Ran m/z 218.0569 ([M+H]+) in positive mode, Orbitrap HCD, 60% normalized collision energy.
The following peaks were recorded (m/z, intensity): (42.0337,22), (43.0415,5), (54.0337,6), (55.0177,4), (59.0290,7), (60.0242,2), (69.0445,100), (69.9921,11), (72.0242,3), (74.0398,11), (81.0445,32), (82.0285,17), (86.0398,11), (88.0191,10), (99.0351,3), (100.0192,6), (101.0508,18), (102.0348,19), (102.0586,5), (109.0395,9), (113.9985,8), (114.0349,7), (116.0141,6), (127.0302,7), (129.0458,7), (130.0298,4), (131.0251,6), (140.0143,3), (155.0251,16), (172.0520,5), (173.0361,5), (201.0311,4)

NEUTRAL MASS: 217.0499
PRECURSOR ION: C7H9FN3O4+
FRAGMENTS: 81.0445 C4H5N2+, 69.0445 C3H5N2+, 42.0337 C2H4N+
FORMULA: C7H8FN3O4
RDBE: 5
CLASS: Carboxylic acids and derivatives / Amino acids, peptides, and analogues
GROUPS: carboxylic acid, primary amine, pyrimidine, aryl fluoride
NAME: (S)-(-)-5-fluorowillardiine
SMILES: c1(F)cn(CC(N)C(=O)O)c(=O)[nH]c1=O
